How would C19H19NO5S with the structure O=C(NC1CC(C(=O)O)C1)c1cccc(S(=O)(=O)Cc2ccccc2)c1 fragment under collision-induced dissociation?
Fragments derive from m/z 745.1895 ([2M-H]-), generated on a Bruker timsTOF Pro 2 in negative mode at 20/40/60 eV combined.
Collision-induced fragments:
Ion m/z: 372.092, 173.084, 300.070
Intensity: 1.00, 0.03, 0.02
ion: C19H18NO5S-, -, C16H14NO3S-
Collision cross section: 262.7
